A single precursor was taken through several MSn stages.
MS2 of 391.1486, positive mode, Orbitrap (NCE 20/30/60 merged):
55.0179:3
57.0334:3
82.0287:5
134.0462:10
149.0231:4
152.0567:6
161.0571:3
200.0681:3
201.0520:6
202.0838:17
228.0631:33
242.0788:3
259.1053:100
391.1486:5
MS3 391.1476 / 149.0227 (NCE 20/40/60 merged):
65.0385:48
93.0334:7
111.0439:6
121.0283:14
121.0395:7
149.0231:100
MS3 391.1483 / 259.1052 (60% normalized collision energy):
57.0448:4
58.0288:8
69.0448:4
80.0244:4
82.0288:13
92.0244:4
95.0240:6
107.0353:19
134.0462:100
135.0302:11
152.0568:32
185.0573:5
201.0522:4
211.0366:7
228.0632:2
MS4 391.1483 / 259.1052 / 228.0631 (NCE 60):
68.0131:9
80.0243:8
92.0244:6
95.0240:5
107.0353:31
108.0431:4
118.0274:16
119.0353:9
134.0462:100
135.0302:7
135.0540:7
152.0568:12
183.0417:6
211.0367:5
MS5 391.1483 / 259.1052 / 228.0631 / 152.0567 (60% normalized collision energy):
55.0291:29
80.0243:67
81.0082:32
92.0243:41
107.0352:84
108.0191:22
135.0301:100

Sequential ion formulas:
C15H19N8O5+, minus C5H8O4 gives C10H11N8O+, minus CH5N gives C9H6N7O+
ADDUCT	[M+H]+
FORMULA	C15H18N8O5
SMILES	CNC(=O)c1cnn(-c2nc(N)c3ncn(C4OC(CO)C(O)C4O)c3n2)c1
NAME	Regadenoson
